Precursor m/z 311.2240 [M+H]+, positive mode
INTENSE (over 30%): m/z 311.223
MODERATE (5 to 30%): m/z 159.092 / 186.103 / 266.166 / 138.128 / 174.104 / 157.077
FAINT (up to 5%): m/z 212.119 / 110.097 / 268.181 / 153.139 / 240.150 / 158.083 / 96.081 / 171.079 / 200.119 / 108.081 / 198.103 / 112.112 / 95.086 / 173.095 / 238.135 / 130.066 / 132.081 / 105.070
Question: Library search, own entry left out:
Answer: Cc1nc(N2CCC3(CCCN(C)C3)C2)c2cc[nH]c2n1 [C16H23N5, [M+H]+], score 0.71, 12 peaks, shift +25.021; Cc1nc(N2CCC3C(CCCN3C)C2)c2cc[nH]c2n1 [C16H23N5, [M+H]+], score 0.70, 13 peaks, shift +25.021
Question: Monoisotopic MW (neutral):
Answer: 310.2157
Question: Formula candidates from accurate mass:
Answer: C19H26N4 (+3.1 ppm), C15H31FO5 (+3.8 ppm), C14H32FN2O2P (-5.9 ppm), C16H32F2OS (+8.2 ppm); 12 CHNOPSFCl formulas within 10 ppm
Question: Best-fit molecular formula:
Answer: C19H26N4
Question: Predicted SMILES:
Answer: Cc1cc2ncnc(N3CCCC4CN(C)CCC43)c2cc1C
Question: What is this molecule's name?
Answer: 6,7-dimethyl-4-(6-methyl-decahydro-1,6-naphthyridin-1-yl)quinazoline
Question: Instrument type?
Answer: Bruker timsTOF Pro 2
Question: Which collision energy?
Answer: 20/40/60 eV combined
Question: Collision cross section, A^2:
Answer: 176.4
